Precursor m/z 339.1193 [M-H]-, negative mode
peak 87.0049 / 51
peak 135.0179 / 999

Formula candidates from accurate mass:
C13H22F2N2O4S (-0.8 ppm), C14H15F3N6O (+1.9 ppm), C18H19F3O3 (-6.0 ppm); 68 CHNOPSFCl formulas within 10 ppm
What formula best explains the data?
C14H15F3N6O
What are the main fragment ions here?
135.0179 C4H2F3N2-
Any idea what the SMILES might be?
O=C(NCC1(n2cncn2)CC1)c1cc(C(F)(F)F)nn1C1CC1
Instrument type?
Bruker timsTOF Pro 2
Which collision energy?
60 eV
CCS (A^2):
177.1
